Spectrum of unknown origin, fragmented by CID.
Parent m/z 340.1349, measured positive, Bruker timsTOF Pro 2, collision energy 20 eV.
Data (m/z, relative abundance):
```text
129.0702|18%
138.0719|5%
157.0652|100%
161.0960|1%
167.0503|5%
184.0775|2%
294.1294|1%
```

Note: [M+H]+ assumed; M = 340.1349 - 1.0073 = 339.1276 Da.
Searched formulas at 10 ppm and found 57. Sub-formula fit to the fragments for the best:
C20H18FNO3 +1.6 ppm, 100%
C17H19F2NO4 -1.7 ppm, 100%
C20H21NO2S -4.9 ppm, 100%
Explained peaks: C20H18FNO3 ties C17H19F2NO4. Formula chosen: C20H18FNO3 (+1.6 ppm, RDBE 12).
Assign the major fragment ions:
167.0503 C9H8FO2+, loss of C11H11NO
157.0652 C11H9O+, loss of C9H10FNO2
138.0719 C8H9FN+, loss of C12H10O3
129.0702 C10H9+, loss of C10H10FNO3
For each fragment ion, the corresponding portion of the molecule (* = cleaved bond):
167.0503 *C(C(=O)O)c1ccc(F)c(C)c1
157.0652 *C(=O)C1C2Cc3ccccc3C21
138.0719 *NC(*)c1ccc(F)c(C)c1
129.0702 *C1C2Cc3ccccc3C12
Matched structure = 2-({1H,1aH,6H,6aH-cyclopropa[a]inden-1-yl}formamido)-2-(4-fluoro-3-methylphenyl)acetic acid, C20H18FNO3, c1ccc2c(c1)CC1C(C(=O)NC(C(=O)O)c3ccc(F)c(C)c3)C21
